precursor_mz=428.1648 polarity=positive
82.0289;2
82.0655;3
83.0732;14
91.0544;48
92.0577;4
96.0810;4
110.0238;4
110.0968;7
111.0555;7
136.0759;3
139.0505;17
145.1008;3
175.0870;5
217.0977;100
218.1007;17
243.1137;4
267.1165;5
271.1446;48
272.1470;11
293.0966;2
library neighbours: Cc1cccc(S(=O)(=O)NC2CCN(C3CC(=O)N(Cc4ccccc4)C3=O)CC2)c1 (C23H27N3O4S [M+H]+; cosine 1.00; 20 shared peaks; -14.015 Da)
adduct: [M+H]+
formula: C22H25N3O4S
fragments: 271.1446 C16H19N2O2+; 217.0977 C12H13N2O2+; 175.0870 C10H11N2O+; 139.0505 C6H7N2O2+; 111.0555 C5H7N2O+; 110.0968 C7H12N+; 91.0544 C7H7+; 83.0732 C5H9N+
smiles: O=C1CC(N2CCC(NS(=O)(=O)c3ccccc3)CC2)C(=O)N1Cc1ccccc1
instrument: Bruker timsTOF Pro 2
collision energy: 40 eV
ccs: 198.9
